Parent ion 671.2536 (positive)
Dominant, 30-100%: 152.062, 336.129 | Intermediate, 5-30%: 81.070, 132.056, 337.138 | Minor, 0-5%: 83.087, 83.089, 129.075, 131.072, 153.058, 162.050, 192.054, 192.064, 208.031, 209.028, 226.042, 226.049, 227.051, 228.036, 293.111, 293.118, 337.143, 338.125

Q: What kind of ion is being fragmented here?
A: [2M+H]+
Q: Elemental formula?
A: C15H18FN5OS
Q: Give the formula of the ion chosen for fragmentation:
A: C30H37F2N10O2S2+
Q: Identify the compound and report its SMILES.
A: O=C(CSCC1CCCC1)Nc1cc(-n2cnnn2)ccc1F
Q: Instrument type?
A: Bruker timsTOF Pro 2
Q: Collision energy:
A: 40 eV
Q: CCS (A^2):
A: 270.3
